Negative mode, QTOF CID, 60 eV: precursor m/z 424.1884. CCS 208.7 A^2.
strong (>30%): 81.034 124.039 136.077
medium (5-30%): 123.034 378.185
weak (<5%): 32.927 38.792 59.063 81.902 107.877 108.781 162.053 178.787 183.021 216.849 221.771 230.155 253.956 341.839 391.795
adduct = [M+HCOO]-
formula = C22H25N3O3
smiles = CCn1cc(C(=O)N2CCC(NC(=O)c3ccoc3C)CC2)c2ccccc21
name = N-[1-(1-ethyl-1H-indole-3-carbonyl)piperidin-4-yl]-2-methylfuran-3-carboxamide
